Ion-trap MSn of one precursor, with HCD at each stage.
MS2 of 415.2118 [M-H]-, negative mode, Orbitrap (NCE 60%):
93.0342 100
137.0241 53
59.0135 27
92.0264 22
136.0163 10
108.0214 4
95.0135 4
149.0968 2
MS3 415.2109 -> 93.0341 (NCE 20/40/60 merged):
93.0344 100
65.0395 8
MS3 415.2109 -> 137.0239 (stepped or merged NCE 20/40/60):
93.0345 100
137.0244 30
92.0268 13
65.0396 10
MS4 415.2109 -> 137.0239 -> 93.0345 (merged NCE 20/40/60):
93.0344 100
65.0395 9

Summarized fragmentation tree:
C24H31O6- -(C18H26O5)-> C6H5O-
C24H31O6- -(C17H26O3)-> C7H5O3- -(CO2)-> C6H5O-
Q: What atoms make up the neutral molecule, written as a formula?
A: C24H32O6
Q: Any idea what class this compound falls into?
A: Prenol lipids / Sesquiterpenoids
Q: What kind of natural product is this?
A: Terpenoids / Sesquiterpenoids / Daucane sesquiterpenoids
Q: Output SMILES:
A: CC(=O)OC1CC(O)(C(C)C)C2C(OC(=O)c3ccc(O)cc3)CC(C)=CCC12C
Q: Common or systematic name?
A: 8-Daucene-2,4,6-triol, O-(4-Hydroxybenzoyl), 2-Ac
Q: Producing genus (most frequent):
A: Ferula
